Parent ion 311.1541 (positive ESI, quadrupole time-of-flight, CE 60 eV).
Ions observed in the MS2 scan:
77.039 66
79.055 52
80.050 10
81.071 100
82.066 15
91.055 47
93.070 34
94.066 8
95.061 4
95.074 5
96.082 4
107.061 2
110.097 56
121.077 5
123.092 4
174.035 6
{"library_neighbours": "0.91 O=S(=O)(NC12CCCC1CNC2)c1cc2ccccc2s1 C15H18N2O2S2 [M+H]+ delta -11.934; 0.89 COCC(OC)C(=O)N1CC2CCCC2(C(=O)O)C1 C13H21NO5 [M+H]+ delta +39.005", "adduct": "[M+H]+", "candidate_formulas": "C14H22N4O2S (+1.5 ppm), C19H19FN2O (-4.2 ppm), C11H21ClF2N6 (-5.2 ppm), C15H23N2O3P (+7.1 ppm); 28 CHNOPSFCl formulas within 10 ppm", "formula": "C14H22N4O2S", "name": "rac-N-[(3aR,6aS)-octahydrocyclopenta[c]pyrrol-3a-yl]-3-cyclopropyl-1-methyl-1H-pyrazole-5-sulfonamide", "smiles": "Cn1nc(C2CC2)cc1S(=O)(=O)NC12CCCC1CNC2"}
